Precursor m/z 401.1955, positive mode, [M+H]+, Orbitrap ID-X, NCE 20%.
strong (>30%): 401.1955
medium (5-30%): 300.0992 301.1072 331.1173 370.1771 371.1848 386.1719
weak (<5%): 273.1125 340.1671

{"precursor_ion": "C23H29O6+", "fragments": "386.1719 C22H26O6+, 331.1173 C18H19O6+, 300.0992 C17H16O5+", "neutral_losses": "CH3 (a methyl radical) to 386.1719", "formula": "C23H28O6", "rdbe": "10", "class": "Tannins / Hydrolyzable tannins", "np_class": "Shikimates and Phenylpropanoids; Lignans", "groups": "methoxy, benzene ring", "name": "Schisandrin B", "smiles": "COc1cc2c(c(OC)c1OC)-c1c(cc3c(c1OC)OCO3)CC(C)C(C)C2"}
